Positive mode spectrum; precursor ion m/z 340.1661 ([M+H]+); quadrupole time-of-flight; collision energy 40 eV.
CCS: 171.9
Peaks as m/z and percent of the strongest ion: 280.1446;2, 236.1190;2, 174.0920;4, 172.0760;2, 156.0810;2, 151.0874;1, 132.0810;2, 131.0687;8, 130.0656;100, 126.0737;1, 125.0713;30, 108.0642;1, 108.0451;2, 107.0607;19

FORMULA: C19H21N3O3
SMILES: CC(=O)N1CC(CCC(=O)Nc2cnccc2CO)c2ccccc21
